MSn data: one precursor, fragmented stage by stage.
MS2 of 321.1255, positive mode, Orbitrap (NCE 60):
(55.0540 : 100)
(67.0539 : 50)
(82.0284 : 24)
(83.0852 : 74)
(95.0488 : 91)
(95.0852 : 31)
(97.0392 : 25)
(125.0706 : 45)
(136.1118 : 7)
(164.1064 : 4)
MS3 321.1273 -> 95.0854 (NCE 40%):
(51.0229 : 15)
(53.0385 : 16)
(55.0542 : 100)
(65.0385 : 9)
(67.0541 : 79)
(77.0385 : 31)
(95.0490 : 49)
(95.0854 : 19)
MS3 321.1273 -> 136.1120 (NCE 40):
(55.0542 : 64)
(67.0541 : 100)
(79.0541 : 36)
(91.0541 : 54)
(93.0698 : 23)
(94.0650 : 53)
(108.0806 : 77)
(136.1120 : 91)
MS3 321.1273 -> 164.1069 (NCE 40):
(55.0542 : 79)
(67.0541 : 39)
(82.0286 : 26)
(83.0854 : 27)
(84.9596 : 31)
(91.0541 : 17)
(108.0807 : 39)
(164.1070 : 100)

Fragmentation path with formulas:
C16H21N2O3S+ -(C7H7NO3S)-> C9H14N+
C16H21N2O3S+ -(C6H7NO2S)-> C10H14NO+
Question: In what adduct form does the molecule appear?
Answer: [M+H]+
Question: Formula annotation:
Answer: C16H20N2O3S
Question: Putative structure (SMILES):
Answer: Cc1c(C2CCCCC2)noc1NS(=O)(=O)c1ccccc1
